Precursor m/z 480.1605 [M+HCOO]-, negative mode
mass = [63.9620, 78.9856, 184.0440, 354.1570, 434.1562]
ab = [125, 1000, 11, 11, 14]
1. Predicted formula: C21H26FN3O4S
2. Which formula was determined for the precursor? C22H27FN3O6S-
3. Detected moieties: amide; aniline nitrogen; sulfonamide; benzene ring; aryl fluoride
4. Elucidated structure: CCN(CC(=O)NCc1ccc(F)cc1)C(=O)CN(c1ccccc1C)S(C)(=O)=O
5. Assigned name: 2-{N-ethyl-2-[N-(2-methylphenyl)methanesulfonamido]acetamido}-N-[(4-fluorophenyl)methyl]acetamide
6. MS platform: Bruker timsTOF Pro 2
7. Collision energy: stepped 20/40/60 eV
8. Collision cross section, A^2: 207.5
